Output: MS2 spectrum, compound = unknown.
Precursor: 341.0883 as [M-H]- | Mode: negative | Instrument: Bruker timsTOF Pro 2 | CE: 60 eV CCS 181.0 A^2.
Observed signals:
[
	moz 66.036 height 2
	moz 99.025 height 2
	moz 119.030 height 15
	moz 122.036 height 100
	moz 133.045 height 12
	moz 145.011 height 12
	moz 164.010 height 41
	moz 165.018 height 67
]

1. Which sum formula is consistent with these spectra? C17H15FN4OS
2. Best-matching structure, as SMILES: Cc1cc(NC(=O)c2sc3ccc(F)cc3c2C)n(CCC#N)n1
3. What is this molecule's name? N-[1-(2-cyanoethyl)-3-methyl-1H-pyrazol-5-yl]-5-fluoro-3-methyl-1-benzothiophene-2-carboxamide
